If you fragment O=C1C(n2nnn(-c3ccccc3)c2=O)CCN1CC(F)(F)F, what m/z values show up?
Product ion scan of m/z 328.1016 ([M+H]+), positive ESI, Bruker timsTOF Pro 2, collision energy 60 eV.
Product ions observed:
strong (>30%): 83.011 [C2H2F3+] 92.031 [C3H4F2N+] 110.022 [C3H3F3N+] 112.037 [C3H5F3N+] 119.061 138.053 [C5H7F3N+]
medium (5-30%): 96.045 146.041 [C6H6F2NO+]
